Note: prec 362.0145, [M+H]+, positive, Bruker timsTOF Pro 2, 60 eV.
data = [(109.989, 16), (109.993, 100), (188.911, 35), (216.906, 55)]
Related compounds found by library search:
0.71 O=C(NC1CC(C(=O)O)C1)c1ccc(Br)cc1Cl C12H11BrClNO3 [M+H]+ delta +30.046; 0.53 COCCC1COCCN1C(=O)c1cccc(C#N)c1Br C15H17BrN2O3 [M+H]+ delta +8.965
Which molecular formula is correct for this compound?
C14H17BrClNO3
Which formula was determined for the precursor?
C14H18BrClNO3+
Which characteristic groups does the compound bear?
amide; alcohol; benzene ring; aryl chloride; aryl bromide
Proposed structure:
O=C(NCC1(CO)CCOCC1)c1ccc(Cl)cc1Br
